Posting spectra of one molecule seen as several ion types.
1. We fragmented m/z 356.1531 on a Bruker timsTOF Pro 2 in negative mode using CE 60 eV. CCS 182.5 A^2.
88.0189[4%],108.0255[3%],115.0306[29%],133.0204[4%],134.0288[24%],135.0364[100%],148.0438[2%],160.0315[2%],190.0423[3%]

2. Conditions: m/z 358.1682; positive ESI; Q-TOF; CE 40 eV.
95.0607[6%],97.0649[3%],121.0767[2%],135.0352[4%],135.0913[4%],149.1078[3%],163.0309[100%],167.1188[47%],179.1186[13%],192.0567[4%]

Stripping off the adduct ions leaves 357.1604 from 356.1531 as [M-H]-, 357.1609 from 358.1682 as [M+H]+.
Based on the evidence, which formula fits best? C18H20FN5O2
Fragment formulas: from the [M-H]- precursor, 135.0364 C7H4FN2-, 134.0288 C7H3FN2-, 133.0204 C7H2FN2-, 115.0306 C7H3N2-, 88.0189 C6H2N-
Deduced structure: Cn1nccc1C1OCCCC1CNC(=O)c1cc(F)cc2[nH]cnc12
Molecule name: 6-fluoro-N-{[(2R,3S)-2-(1-methyl-1H-pyrazol-5-yl)oxan-3-yl]methyl}-1H-1,3-benzodiazole-4-carboxamide
